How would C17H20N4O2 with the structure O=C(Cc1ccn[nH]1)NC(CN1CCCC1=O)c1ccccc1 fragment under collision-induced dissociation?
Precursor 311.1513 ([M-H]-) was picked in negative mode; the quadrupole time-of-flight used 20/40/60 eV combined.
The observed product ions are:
226.099:999[C13H12N3O-] 81.046:118[C4H5N2-] 84.045:76[C4H6NO-] 311.152:64[C17H19N4O2-] 107.025:62[C5H3N2O-] 123.056:25[C6H7N2O-]
